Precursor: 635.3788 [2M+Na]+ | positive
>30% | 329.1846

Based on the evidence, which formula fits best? C17H26N2O3
Interpreted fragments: 329.1846 C17H26N2NaO3+
Instrument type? Bruker timsTOF Pro 2
CE: 40 eV
CCS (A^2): 250.4
